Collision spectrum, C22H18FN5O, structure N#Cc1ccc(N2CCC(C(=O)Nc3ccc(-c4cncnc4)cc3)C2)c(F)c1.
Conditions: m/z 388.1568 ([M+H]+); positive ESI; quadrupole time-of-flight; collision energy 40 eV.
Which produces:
388.158/100.0 (C22H19FN5O+)
198.067/63.8 (C11H8N3O+)
189.083/48.3 (C11H10FN2+)
226.098/27.4 (C13H12N3O+)
172.088/22.7
173.072/16.6
184.088/14.0
147.036/11.9 (C8H4FN2+)
171.080/8.1
240.114/5.1 (C14H14N3O+)
187.068/3.7 (C11H8FN2+)
222.102/2.3 (C14H12N3+)
145.077/2.1
